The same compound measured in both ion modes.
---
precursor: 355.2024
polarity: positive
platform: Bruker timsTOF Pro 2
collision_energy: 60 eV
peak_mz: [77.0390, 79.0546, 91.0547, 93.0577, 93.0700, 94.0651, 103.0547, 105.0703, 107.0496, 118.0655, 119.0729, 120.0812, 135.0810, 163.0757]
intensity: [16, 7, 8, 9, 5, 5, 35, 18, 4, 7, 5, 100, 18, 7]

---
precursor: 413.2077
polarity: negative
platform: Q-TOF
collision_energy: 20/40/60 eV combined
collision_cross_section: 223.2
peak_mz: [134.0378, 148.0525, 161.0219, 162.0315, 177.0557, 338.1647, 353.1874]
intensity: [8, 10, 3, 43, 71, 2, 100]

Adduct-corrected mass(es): 354.1951 from 355.2024 as [M+H]+; 354.1938 from 413.2077 as [M+CH3COO]-.
Chemical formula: C21H26N2O3. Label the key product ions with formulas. from the [M+CH3COO]- precursor, 353.1874 C21H25N2O3-, 177.0557 C10H9O3-, 148.0525 C9H8O2-, 134.0378 C8H6O2-. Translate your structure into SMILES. COc1ccc2c(c1)CC(C(=O)Nc1ccc(CCN(C)C)cc1)CO2.
